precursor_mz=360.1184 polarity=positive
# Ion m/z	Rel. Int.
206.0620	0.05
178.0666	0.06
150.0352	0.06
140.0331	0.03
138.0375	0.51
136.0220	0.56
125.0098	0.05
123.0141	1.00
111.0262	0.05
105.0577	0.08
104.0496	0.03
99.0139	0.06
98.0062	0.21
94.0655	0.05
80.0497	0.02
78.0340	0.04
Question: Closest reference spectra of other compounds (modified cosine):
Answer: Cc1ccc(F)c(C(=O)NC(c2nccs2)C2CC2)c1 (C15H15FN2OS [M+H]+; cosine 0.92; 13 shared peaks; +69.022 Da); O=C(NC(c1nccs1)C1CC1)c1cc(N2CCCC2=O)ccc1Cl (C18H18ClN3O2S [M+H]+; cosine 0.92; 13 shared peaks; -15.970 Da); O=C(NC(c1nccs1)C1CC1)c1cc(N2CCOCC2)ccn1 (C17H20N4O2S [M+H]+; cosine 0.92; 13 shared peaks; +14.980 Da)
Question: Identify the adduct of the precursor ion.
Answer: [M+H]+
Question: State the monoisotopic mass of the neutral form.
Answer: 359.1104
Question: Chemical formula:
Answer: C18H18FN3O2S
Question: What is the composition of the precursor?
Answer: C18H19FN3O2S+
Question: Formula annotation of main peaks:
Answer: 138.0375 C7H8NS+, 136.0220 C7H6NS+, 123.0141 C6H5NS+
Question: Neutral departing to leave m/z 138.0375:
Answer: C11H11FN2O2
Question: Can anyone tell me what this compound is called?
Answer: N-[cyclopropyl(1,3-thiazol-2-yl)methyl]-2-fluoro-5-(2-oxopyrrolidin-1-yl)benzamide
Question: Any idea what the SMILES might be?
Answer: O=C(NC(c1nccs1)C1CC1)c1cc(N2CCCC2=O)ccc1F
Question: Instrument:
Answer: Bruker timsTOF Pro 2
Question: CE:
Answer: 60 eV
Question: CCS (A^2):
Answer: 186.2
